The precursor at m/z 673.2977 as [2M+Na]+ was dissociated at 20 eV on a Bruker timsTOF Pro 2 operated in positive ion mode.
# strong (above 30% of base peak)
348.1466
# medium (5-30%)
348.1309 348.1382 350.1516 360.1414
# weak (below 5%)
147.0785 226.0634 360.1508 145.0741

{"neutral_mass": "325.1539", "formula": "C17H19N5O2", "precursor_ion": "C34H38N10NaO4+", "rdbe": "11", "groups": "urea; pyridine; furan; pyrazole", "smiles": "c1(NC(=O)NC(C)c2ccccn2)ccnn1Cc1ccc(C)o1"}
